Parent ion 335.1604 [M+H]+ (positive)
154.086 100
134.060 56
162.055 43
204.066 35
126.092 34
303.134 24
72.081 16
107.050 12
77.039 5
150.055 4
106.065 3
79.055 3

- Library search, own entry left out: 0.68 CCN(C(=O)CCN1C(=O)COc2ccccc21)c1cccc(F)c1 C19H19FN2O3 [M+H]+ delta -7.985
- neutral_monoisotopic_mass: 334.1529
- Which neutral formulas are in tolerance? C17H22N2O5 (+0.8 ppm), C11H23N6O4P (+3.8 ppm), C17H31ClS2 (-7.3 ppm), C10H22F4N6S (-9.4 ppm); 50 CHNOPSFCl formulas within 10 ppm
- Which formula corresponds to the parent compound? C17H22N2O5
- Proposed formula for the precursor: C17H23N2O5+
- Interpreted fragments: 162.055 C9H8NO2+, 154.086 C8H12NO2+, 134.060 C8H8NO+
- Diagnostic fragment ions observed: 77.039 = phenyl
- Which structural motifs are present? ester, amide, lactam, methoxy, benzene ring
- Report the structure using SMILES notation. COC(=O)C(C)(C)N(C)C(=O)CCN1C(=O)COc2ccccc21
- Name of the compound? methyl 2-methyl-2-[N-methyl-3-(3-oxo-3,4-dihydro-2H-1,4-benzoxazin-4-yl)propanamido]propanoate
- Which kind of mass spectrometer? Bruker timsTOF Pro 2
- Which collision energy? stepped 20/40/60 eV
- CCS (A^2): 262.1
